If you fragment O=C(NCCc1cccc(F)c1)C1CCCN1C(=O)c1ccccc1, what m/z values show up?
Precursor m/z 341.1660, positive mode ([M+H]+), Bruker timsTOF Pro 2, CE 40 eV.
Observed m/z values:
INTENSE [>30%] at m/z 105.0340.
MODERATE [5-30%] at m/z 137.0406 77.0385 174.0919.
CCS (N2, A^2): 176.7
